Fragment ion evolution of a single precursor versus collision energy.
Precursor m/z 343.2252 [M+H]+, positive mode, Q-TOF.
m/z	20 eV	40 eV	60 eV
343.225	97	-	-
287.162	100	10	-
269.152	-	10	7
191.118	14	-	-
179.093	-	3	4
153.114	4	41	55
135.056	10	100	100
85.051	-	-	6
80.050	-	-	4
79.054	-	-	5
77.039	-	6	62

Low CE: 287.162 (C14H19N6O+) most intense. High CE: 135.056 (C7H7N2O+) most intense.
1. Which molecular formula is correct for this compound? C18H26N6O
2. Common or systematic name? 1-tert-butyl-N-(5-cyclopentyl-4H-1,2,4-triazol-3-yl)-5-cyclopropyl-1H-pyrazole-3-carboxamide
3. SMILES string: CC(C)(C)n1nc(C(=O)Nc2nnc(C3CCCC3)[nH]2)cc1C1CC1
